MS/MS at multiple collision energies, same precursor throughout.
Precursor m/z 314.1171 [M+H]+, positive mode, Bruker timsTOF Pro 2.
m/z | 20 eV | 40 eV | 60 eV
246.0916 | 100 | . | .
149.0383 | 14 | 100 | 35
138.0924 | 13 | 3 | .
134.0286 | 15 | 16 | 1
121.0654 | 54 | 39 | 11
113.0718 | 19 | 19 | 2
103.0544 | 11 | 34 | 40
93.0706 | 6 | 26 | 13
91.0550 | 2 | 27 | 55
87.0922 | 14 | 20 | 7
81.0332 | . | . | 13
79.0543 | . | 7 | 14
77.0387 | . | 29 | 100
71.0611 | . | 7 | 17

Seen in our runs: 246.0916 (C9H16N3O3S+) tops the low-energy scan, 77.0387 (C6H5+) tops the high-energy scan.
Molecular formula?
C13H19N3O4S
Translate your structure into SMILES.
C1CN(S(=O)(=O)N2CCCC2c2ccco2)C(C)C(=O)N1
